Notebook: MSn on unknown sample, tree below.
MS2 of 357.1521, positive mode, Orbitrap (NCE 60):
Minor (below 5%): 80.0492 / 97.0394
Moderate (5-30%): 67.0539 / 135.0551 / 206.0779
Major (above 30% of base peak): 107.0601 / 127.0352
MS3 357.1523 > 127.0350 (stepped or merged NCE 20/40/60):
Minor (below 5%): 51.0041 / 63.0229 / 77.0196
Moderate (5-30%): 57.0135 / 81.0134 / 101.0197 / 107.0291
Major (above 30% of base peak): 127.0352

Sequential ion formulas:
C19H19F2N4O+ -(C12H14N4O)-> C7H5F2+
Question: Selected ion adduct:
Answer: [M+H]+
Question: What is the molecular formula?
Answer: C19H18F2N4O
Question: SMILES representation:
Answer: c1cc(C2(c3noc(CCc4cnccn4)n3)CCCC2)c(F)cc1F
